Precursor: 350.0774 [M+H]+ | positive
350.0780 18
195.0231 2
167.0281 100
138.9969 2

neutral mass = 349.0697
candidate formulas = C16H13F2N3O2S (+1.3 ppm), C18H11F4NO2 (-7.1 ppm), C12H19ClF3NO3S (-7.2 ppm), C15H15N3O5S (-8.9 ppm), C11H11F4N7S (-9.0 ppm); 107 CHNOPSFCl formulas within 10 ppm
formula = C16H13F2N3O2S
smiles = O=C(Nc1nc(C2CC2)cs1)C(=O)N1CCc2c(F)cc(F)cc21
instrument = Bruker timsTOF Pro 2
collision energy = 20 eV
ccs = 181.8
